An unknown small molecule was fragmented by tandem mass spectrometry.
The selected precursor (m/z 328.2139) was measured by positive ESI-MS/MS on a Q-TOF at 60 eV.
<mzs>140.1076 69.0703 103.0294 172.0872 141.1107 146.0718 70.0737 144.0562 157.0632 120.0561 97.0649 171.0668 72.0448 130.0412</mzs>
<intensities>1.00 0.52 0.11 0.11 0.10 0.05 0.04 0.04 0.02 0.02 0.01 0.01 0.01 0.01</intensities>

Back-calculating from [M+H]+, 328.2139 - 1.0073 yields a neutral mass of 327.2066 Da.
Searched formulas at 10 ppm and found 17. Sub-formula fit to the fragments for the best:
C15H26FN5O2 -1.3 ppm, 79%
C18H25N5O +2.2 ppm, 93%
C16H30N3O2P -2.9 ppm, 78%
The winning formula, C18H25N5O, shows a +2.2 ppm deviation and RDBE 9.
The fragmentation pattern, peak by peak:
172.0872 C10H10N3+, loss of C8H16N2O
146.0718 C8H8N3+, loss of C10H18N2O
144.0562 C8H6N3+, loss of C10H20N2O
140.1076 C8H14NO+, loss of C10H12N4
103.0294 C6H3N2+, loss of C12H23N3O
69.0703 C5H9+, loss of C13H17N5O
Each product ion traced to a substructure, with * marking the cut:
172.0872 *CCN(CC*)c1cccc(C#N)n1
140.1076 *CCNC(=O)C1CCCC1
103.0294 *c1cccc(C#N)n1
69.0703 *C1CCCC1
Final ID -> N#Cc1cccc(N2CCN(CCNC(=O)C3CCCC3)CC2)n1 | C18H25N5O
